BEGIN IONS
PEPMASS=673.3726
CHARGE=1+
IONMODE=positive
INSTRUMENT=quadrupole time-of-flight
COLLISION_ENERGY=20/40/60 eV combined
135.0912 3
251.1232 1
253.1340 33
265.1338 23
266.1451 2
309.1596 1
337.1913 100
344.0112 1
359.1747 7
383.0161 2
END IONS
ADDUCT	[2M+H]+
NEUTRAL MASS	336.1838
FORMULA	C21H24N2O2
SMILES	O=C(Cc1ccccc1)N1CCc2ccc(NC3CCOCC3)cc21
NAME	1-{6-[(oxan-4-yl)amino]-2,3-dihydro-1H-indol-1-yl}-2-phenylethan-1-one
